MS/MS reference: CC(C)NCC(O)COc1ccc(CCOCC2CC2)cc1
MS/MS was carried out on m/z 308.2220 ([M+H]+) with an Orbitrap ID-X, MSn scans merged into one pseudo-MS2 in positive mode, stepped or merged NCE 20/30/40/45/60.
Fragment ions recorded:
above 30% of base peak: [56.049, 103.054, 105.070, 115.054, 116.107, 121.065, 133.065, 308.222]
